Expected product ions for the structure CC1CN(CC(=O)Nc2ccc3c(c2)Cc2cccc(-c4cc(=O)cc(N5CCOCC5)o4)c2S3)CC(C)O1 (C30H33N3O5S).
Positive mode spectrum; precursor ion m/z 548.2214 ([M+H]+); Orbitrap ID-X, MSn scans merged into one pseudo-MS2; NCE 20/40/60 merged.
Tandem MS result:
|Peak|m/z|Rel. Int.|Annotation|
|:-:|:-:|:-:|:-:|
|1|42.0339|16|C2H4N+|
|2|56.0495|3|C3H6N+|
|3|58.0651|4|C3H8N+|
|4|70.0650|32|C4H8N+|
|5|71.0729|14|C4H9N+|
|6|84.0807|6|C5H10N+|
|7|85.0886|7|C5H11N+|
|8|86.0599|5|C4H8NO+|
|9|88.0755|2|C4H10NO+|
|10|94.0651|17|C6H8N+|
|11|95.0730|14|C6H9N+|
|12|110.0964|42|C7H12N+|
|13|128.1069|100|C7H14NO+|
|14|405.1278|2|C23H21N2O3S+|
|15|419.1076|2|C23H19N2O4S+|
|16|548.2219|12|C30H34N3O5S+|
